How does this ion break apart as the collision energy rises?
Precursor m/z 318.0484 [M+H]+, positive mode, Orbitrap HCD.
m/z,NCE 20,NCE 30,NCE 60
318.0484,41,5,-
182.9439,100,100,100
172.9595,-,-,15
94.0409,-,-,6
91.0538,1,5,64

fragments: 182.9439 C7H4BrO+, 91.0538 C7H7+
formula: C16H16BrNO
smiles: O=C(NCCCc1ccccc1)c1ccc(Br)cc1
